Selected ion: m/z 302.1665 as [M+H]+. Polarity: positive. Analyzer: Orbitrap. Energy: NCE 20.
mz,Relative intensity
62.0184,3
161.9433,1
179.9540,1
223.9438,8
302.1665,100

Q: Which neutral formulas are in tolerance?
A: C17H20FN3O (+0.6 ppm), C19H24ClN (-1.7 ppm), C7H18F3N9O (+1.9 ppm); 9 CHNOPSFCl formulas within 5 ppm
Q: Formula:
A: C17H20FN3O
Q: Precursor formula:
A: C17H21FN3O+
Q: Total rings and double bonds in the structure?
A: 9
